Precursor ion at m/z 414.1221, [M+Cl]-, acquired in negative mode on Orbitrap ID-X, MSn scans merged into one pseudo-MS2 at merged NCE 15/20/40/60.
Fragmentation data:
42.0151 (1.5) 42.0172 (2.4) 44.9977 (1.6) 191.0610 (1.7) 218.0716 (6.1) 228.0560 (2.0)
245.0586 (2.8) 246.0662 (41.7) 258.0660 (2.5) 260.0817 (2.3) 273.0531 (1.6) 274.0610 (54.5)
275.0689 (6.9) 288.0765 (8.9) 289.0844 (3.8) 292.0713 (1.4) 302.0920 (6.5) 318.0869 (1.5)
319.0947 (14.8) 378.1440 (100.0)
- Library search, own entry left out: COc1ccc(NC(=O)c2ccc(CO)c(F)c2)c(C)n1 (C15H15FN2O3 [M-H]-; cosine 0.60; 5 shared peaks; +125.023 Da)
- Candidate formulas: C21H21N3O4 (-1.3 ppm), C14H26FN5O2S2 (+4.0 ppm), C15H26ClN3O6 (+4.4 ppm); 43 CHNOPSFCl formulas within 5 ppm
- From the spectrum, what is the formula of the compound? C21H21N3O4
- Fragmentation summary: 246.0662 C15H8N3O-
- What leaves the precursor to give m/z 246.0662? C6H13ClO3
- Identify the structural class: Benzodiazines
- Elucidated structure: c1(Nc2cccc(C#C)c2)ncnc2cc(OCCOC)c(OCCO)cc12
